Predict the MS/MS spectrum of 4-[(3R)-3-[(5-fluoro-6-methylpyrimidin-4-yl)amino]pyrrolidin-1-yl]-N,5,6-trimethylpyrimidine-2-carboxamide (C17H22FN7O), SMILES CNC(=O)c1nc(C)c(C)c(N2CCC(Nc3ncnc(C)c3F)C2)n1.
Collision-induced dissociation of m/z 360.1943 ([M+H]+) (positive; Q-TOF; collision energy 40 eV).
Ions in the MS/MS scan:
# S 30-100%
180.094 [C9H11FN3+]	233.141 [C12H17N4O+]	174.104
# M 5-30%
152.063 [C7H7FN3+]	215.130	181.104	163.099	176.119	360.196 [C17H23FN7O+]	175.101	301.158 [C15H18FN6+]	193.109 [C9H13N4O+]
